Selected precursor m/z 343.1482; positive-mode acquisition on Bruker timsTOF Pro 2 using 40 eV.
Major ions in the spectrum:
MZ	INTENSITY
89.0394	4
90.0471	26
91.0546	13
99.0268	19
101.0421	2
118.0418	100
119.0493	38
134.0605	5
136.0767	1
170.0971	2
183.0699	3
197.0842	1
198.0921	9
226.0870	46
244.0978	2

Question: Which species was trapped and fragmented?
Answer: [M+H]+
Question: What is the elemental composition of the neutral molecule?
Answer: C19H22N2O2S
Question: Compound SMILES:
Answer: c1cc(COc2ccc(C)nc2)cc(C(=O)NC2CCSCC2)c1
Question: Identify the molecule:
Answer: 3-{[(6-methylpyridin-3-yl)oxy]methyl}-N-(thian-4-yl)benzamide
